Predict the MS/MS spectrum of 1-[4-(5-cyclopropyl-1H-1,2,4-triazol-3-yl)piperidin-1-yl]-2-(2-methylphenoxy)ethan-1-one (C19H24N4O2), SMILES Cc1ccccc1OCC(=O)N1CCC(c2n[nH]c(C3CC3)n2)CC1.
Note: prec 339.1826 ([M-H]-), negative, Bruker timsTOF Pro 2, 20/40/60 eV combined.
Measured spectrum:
# >30%
339.1821 [C19H23N4O2-]	191.1298 [C10H15N4-]
# 5-30%
189.1147 [C10H13N4-]	134.0723 [C7H8N3-]	107.0499 [C7H7O-]
# <5%
162.1031 [C9H12N3-]	161.0830 [C8H9N4-]	147.0793
